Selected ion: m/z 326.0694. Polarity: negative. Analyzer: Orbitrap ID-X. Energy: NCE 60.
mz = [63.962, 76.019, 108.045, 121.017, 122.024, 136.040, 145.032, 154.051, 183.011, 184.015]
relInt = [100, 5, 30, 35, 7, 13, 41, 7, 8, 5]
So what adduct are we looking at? [M-H]-
Calc. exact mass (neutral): 327.0777
Best-fit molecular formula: C14H17NO6S
Fragment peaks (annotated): 145.032 C6H9O2S-; 136.040 C7H6NO2-; 121.017 C6H3NO2-; 108.045 C6H6NO-; 63.962 O2S-
Propose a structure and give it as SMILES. COc1cc(C(=O)O)cc(NS(=O)(=O)C2=CCCCC2)c1O
